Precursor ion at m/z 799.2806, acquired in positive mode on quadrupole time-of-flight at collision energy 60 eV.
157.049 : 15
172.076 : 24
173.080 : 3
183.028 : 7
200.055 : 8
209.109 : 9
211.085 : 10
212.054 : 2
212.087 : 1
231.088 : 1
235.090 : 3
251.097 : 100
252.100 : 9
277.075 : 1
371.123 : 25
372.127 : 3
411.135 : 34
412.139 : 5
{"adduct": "[2M+Na]+", "neutral_mass": "388.1459", "formula": "C18H18F2N6O2", "smiles": "O=C(Nc1nc2ccccn2n1)NC1CCN(c2ccccc2OC(F)F)C1"}
